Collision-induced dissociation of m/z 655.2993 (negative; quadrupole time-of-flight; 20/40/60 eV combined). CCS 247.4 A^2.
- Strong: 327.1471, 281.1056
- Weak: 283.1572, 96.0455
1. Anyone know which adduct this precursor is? [2M-H]-
2. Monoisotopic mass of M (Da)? 328.1535
3. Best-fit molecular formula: C17H20N4O3
4. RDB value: 10
5. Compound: (2S,5R)-5-[({4-[(1H-pyrazol-1-yl)methyl]phenyl}methyl)carbamoyl]pyrrolidine-2-carboxylic acid
6. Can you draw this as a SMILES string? O=C(O)C1CCC(C(=O)NCc2ccc(Cn3cccn3)cc2)N1
